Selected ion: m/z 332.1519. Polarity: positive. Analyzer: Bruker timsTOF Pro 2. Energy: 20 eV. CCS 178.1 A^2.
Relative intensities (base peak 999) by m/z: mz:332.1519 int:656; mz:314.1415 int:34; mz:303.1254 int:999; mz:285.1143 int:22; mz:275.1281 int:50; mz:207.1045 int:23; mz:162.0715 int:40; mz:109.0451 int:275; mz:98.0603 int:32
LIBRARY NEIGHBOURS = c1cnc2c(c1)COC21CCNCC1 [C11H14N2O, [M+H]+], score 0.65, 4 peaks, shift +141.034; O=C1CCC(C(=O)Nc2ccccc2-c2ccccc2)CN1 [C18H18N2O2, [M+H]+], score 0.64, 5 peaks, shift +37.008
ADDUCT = [M+H]+
FORMULA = C16H18FN5O2
NEUTRAL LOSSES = H2O (water) to 314.1415
DIAGNOSTIC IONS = 109.0451 = fluorobenzyl
SMILES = Cc1c(NC(=O)C2(C)CNC(=O)C2)nnn1Cc1ccccc1F
